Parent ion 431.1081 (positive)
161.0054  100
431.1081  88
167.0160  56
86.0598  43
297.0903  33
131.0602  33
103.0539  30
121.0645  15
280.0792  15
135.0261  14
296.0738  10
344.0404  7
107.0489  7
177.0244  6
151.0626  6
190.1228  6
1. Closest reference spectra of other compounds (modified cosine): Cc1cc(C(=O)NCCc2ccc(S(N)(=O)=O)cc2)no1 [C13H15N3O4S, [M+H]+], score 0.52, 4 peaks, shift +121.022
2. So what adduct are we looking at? [M+H]+
3. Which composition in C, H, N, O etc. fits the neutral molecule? C21H22N2O4S2
4. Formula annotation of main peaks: 167.0160 C8H7O2S+; 161.0054 C9H5OS+; 86.0598 C4H8NO+
5. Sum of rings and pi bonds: 12
6. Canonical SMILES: c1cccc2cc(C(=O)NCCc3ccc(S(=O)(=O)N4CCOCC4)cc3)sc12
7. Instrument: Orbitrap ID-X
8. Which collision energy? merged NCE 20/30/60
